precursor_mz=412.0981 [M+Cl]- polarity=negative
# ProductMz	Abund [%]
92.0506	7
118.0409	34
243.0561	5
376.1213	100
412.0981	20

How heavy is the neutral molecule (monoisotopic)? 377.1288. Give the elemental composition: C20H16FN5O2. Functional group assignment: amide; benzene ring; pyridine; aryl fluoride. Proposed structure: O=C(Cn1nnc2ccccc21)NCc1ccc(Oc2cccnc2)c(F)c1. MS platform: Orbitrap ID-X, MSn scans merged into one pseudo-MS2. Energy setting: stepped or merged NCE 15/20/40/60.
